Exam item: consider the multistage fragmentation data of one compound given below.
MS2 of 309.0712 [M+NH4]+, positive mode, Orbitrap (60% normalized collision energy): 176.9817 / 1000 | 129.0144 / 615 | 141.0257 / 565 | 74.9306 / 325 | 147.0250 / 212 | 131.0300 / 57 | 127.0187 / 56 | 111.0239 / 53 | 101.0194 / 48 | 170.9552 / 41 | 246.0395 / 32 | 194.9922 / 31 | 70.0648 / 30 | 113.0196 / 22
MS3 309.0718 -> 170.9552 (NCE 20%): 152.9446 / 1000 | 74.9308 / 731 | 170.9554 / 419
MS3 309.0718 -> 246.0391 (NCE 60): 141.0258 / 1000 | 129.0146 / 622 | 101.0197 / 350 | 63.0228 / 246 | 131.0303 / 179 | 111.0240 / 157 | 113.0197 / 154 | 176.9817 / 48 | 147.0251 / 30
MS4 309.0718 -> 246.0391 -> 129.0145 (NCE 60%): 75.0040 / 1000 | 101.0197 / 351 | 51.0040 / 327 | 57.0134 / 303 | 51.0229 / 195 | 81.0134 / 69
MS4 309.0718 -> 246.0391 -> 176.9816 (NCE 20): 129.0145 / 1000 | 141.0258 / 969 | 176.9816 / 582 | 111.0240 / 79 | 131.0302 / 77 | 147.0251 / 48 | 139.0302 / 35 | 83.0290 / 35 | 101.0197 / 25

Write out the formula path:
C11H15F2N2O4S+ -(CH5NO2)-> C10H10F2NO2S+ -(C4H7N)-> C6H3F2O2S+
{"formula": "C11H11F2NO4S", "name": "(2R)-1-(2,6-difluorobenzenesulfonyl)pyrrolidine-2-carboxylic acid", "smiles": "C1CC(C(=O)O)N(S(=O)(=O)c2c(F)cccc2F)C1"}
